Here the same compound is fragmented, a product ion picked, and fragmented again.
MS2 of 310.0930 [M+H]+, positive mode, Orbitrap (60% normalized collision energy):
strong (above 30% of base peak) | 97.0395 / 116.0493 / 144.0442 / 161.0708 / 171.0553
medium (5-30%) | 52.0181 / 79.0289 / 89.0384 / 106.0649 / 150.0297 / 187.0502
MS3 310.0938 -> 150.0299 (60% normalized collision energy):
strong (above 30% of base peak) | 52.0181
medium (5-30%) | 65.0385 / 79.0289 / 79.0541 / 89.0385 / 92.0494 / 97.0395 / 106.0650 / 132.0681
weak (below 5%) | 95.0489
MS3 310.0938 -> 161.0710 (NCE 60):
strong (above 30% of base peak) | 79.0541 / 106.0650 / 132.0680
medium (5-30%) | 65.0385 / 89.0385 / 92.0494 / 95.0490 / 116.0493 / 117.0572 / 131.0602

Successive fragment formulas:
C15H12N5O3+ -(C9H8N2O)-> C6H4N3O2+
C15H12N5O3+ -(C6H3N3O2)-> C9H9N2O+
formula: C15H11N5O3
smiles: NC(=O)c1nccnc1C(=O)Nc1cccc(-c2ncco2)c1
